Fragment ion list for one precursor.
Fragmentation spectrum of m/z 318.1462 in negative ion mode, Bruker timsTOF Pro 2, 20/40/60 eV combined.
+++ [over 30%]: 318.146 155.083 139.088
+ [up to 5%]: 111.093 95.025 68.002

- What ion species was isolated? [M-H]-
- Exact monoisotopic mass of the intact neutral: 319.1532
- What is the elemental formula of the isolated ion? C16H20N3O4-
- Which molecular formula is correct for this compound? C16H21N3O4
- RDBE: 8
- Substructures: amide, methoxy, benzene ring
- Give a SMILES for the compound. CCC(CC)C(=O)Nc1nonc1-c1ccc(OC)c(OC)c1
